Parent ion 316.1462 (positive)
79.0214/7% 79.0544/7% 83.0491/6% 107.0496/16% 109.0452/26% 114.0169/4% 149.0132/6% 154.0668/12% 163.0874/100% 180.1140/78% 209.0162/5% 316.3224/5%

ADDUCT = [M+H-H2O]+
FORMULA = C17H20FN3O3
FRAGMENTS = 154.0668 C8H9FNO+, 109.0452 C7H6F+, 79.0544 C6H7+
DIAGNOSTIC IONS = 109.0452 = fluorobenzyl
SMILES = Cc1noc(C2CC(O)C(CNC(=O)Cc3ccc(F)cc3)C2)n1
INSTRUMENT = Orbitrap ID-X
COLLISION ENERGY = 30% (normalized)
